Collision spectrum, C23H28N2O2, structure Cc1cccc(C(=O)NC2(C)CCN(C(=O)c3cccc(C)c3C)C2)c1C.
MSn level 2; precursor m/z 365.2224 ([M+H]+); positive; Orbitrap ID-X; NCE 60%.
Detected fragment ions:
Ion m/z	intensity
79.0539	10
84.0805	3
95.0488	3
103.0539	6
105.0696	98
123.0801	19
133.0645	100
